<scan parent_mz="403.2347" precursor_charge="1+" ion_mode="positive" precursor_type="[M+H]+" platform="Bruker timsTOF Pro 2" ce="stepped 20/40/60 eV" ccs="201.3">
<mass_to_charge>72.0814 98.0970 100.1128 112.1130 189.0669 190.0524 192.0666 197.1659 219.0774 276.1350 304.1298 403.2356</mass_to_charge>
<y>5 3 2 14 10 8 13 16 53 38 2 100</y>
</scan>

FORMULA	C21H30N4O4
SMILES	CCN(CC(=O)N1CCCCCC1)Cc1nc2cc(OC)c(OC)cc2c(=O)[nH]1
